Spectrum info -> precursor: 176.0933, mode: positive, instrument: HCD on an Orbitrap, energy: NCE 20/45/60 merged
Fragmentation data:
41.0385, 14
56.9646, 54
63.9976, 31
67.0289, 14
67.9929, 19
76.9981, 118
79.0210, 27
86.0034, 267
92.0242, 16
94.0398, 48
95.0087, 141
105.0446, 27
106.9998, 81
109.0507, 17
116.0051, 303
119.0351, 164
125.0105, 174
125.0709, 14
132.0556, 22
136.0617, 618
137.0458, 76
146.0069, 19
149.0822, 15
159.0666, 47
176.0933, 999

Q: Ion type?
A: [M+H]+
Q: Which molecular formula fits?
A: C8H9N5
Q: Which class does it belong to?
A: Organoheterocyclic compounds > Imidazopyrimidines > Purines and purine derivatives
Q: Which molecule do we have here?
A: (Z)-9-Propenyladenine
Q: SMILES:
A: CC=Cn1cnc2c(N)ncnc21
